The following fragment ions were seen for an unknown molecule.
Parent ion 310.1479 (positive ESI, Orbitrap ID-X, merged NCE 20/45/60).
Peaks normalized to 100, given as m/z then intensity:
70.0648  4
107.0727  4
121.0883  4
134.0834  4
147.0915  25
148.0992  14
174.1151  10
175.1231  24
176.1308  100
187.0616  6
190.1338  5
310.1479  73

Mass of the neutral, [M+H]+ basis: 310.1479 - 1.0073 = 309.1406 Da
Filtering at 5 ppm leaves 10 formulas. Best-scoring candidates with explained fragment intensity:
C16H21ClFN3 -0.6 ppm, 97%
C14H17F2N5O +1.6 ppm, 100%
C11H18F3N5O2 -2.1 ppm, 69%
For C14H17F2N5O, m/z 187.0616 corresponds to C9H7N4O+; C16H21ClFN3 offers no such fragment.
Fragment-based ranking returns C14H17F2N5O; error = +1.6 ppm, RDBE = 8.
Reading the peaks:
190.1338 C11H16N3+, loss of C3H2F2N2O
187.0616 C9H7N4O+, loss of C5H11F2N
175.1231 C11H15N2+, loss of C3H3F2N3O
147.0915 C9H11N2+, loss of C5H7F2N3O
70.0648 C4H8N+, loss of C10H10F2N4O; pyrrolinium (proline/pyrrolidine immonium)
The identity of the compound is Cc1cc(CNc2nnc(C(F)F)o2)cc(N2CCCC2)n1, formula C14H17F2N5O.
